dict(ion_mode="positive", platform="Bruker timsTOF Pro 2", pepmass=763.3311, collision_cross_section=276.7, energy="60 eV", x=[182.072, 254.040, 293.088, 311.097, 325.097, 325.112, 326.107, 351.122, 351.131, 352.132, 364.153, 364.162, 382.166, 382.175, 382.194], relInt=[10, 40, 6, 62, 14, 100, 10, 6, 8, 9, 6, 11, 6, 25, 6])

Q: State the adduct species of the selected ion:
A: [2M+H]+
Q: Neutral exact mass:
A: 381.1623
Q: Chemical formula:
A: C20H23N5OS
Q: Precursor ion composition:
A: C40H47N10O2S2+
Q: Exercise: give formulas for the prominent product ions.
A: 325.112 C17H17N4OS+; 311.097 C16H15N4OS+; 254.040 C13H8N3OS+
Q: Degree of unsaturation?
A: 12
Q: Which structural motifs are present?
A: amide, tertiary amine, benzene ring, piperazine, pyrazole, thiazole
Q: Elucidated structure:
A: CC1CN(C(=O)c2csc(-c3cnn(-c4ccccc4)c3)n2)CC(C)N1C
Q: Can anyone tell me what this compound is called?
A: (2R,6S)-1,2,6-trimethyl-4-[2-(1-phenyl-1H-pyrazol-4-yl)-1,3-thiazole-4-carbonyl]piperazine
